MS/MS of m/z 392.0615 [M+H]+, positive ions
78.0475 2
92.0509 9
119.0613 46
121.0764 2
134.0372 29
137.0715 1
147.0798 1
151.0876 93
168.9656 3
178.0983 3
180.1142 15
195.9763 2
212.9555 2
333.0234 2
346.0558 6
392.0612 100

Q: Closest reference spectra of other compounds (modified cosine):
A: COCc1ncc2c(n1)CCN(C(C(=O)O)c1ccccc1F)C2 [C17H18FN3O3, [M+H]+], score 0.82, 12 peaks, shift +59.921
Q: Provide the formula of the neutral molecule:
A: C17H18BrN3O3
Q: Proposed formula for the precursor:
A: C17H19BrN3O3+
Q: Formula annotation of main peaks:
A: 346.0558 C16H17BrN3O+; 180.1142 C9H14N3O+; 151.0876 C8H11N2O+; 119.0613 C7H7N2+
Q: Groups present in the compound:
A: carboxylic acid; methoxy; tertiary amine; benzene ring; pyrimidine; aryl bromide
Q: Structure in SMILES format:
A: COCc1ncc2c(n1)CCN(C(C(=O)O)c1cccc(Br)c1)C2
Q: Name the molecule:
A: 2-(3-bromophenyl)-2-[2-(methoxymethyl)-5H,6H,7H,8H-pyrido[4,3-d]pyrimidin-6-yl]acetic acid
Q: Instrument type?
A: Bruker timsTOF Pro 2
Q: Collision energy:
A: stepped 20/40/60 eV
Q: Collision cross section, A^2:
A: 187.7
